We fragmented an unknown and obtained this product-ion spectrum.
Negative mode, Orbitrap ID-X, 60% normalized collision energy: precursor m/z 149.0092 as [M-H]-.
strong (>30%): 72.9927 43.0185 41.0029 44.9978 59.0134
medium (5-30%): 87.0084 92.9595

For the [M-H]- case the neutral comes to 149.0092 + 1.0073 = 150.0165 Da.
Formula: C4H6O6 | error +0.3 ppm | RDBE 2 | only hit within 5 ppm
Working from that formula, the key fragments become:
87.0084 C3H3O3-, loss of CH2O3
72.9927 C2HO3-, loss of C2H4O3
59.0134 C2H3O2-, loss of C2H2O4; acetate or sugar cross-ring ion
44.9978 CHO2-, loss of C3H4O4
43.0185 C2H3O-, loss of C2H2O5
41.0029 C2HO-, loss of C2H4O5
Everything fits Tartaric acid, C4H6O6, SMILES O=C(O)C(O)C(O)C(=O)O.
Class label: Organooxygen compounds / Carbohydrates and carbohydrate conjugates
Producer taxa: Punica granatum, Vitis vinifera, Tamarindus indica, Phaseolus vulgaris and 2 more
